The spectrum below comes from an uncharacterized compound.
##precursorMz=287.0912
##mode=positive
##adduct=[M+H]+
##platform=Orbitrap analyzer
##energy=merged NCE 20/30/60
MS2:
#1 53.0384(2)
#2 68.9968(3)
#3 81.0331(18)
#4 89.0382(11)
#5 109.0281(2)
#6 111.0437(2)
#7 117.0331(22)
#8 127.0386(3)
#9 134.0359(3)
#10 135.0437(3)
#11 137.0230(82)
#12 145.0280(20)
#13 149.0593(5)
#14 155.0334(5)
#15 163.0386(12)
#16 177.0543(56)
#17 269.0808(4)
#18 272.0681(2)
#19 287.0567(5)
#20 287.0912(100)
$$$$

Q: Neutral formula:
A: C16H14O5
Q: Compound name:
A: Homobutein
Q: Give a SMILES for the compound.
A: COc1cc(C=CC(=O)c2ccc(O)cc2O)ccc1O
